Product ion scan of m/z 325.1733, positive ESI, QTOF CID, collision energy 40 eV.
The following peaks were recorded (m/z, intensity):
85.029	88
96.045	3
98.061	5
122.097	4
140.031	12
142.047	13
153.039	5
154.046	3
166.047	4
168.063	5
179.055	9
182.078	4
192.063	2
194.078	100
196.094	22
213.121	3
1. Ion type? [M+H]+
2. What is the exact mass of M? 324.1649
3. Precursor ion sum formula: C17H23F2N2O2+
4. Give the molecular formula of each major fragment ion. 196.094 C11H12F2N+; 194.078 C11H10F2N+; 85.029 C4H5O2+
5. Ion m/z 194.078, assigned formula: C11H10F2N+
6. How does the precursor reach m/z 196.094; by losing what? C6H11NO2
7. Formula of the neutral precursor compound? C17H22F2N2O2
8. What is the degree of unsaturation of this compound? 7
9. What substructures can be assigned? amide; aniline nitrogen; benzene ring; pyrrolidine; aryl fluoride
10. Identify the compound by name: N-{[1-(3,4-difluorophenyl)pyrrolidin-3-yl]methyl}-2-ethoxycyclopropane-1-carboxamide
11. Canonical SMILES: CCOC1CC1C(=O)NCC1CCN(c2ccc(F)c(F)c2)C1
